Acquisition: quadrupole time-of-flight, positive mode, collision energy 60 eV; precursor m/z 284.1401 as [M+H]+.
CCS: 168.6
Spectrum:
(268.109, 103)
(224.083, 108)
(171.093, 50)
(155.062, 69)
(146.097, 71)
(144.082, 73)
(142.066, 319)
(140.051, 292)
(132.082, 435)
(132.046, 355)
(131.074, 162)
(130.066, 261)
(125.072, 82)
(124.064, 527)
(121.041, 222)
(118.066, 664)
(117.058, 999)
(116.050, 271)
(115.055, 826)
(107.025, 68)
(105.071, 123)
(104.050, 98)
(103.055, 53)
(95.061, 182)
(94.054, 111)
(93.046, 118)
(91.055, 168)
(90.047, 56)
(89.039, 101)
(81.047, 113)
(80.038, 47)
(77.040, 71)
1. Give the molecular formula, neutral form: C16H17N3O2
2. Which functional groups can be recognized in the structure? amide; benzene ring; imidazole
3. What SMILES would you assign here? CC1CN(C(=O)c2cnc3n2CCOC3)c2ccccc21
